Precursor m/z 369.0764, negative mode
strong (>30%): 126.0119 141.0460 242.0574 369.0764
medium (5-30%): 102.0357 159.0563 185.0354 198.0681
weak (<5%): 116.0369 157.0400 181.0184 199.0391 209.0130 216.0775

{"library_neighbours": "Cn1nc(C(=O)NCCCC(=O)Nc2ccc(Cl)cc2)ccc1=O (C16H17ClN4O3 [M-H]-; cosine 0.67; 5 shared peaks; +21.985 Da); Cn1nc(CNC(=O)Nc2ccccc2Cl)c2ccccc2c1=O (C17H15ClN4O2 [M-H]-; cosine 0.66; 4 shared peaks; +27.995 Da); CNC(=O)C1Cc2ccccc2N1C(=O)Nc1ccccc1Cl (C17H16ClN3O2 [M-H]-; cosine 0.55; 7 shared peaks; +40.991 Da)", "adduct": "[M-H]-", "neutral_mass": "370.0833", "formula": "C18H15ClN4O3", "fragments": "242.0574 C12H8N3O3-; 141.0460 C9H5N2-; 126.0119 C6H5ClN-", "smiles": "Cc1nnc(-c2ccc(C(=O)NCC(=O)Nc3ccc(Cl)cc3)cc2)o1", "instrument": "Bruker timsTOF Pro 2", "collision_energy": "20/40/60 eV combined", "ccs": "196.1"}
